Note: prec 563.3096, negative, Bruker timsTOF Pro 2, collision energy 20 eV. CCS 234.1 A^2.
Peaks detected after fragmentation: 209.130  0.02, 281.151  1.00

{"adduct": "[2M-H]-", "formula": "C14H22N2O4", "fragments": "281.151 C14H21N2O4-", "smiles": "CN(CCC(=O)O)C(=O)C1CC(=O)N(C2CCCC2)C1"}
